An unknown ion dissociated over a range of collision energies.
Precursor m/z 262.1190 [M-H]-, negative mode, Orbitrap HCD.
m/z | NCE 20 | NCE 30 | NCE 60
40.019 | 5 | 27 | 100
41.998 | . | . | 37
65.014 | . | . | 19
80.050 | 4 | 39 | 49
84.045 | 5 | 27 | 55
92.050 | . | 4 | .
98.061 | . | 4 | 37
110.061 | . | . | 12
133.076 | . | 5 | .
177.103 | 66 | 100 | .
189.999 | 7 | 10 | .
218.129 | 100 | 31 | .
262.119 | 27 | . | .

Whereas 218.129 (C12H16N3O-) is the most intense fragment under gentle conditions, 40.019 (C2H2N-) prevails under harsh ones.
Question: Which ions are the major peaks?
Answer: 218.129 C12H16N3O-, 110.061 C6H8NO-, 98.061 C5H8NO-, 84.045 C4H6NO-, 80.050 C5H6N-, 65.014 C3HN2-, 41.998 CNO-, 40.019 C2H2N-
Question: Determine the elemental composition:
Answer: C13H17N3O3
Question: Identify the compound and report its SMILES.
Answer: O=C(O)c1cc(C2CCN(C(=O)C3CC3)CC2)[nH]n1
